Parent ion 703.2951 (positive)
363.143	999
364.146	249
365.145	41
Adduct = [2M+Na]+
Formula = C18H20N4O3
Fragments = 363.143 C18H20N4NaO3+
Instrument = Bruker timsTOF Pro 2
Collision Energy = 40 eV
Ccs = 244.8
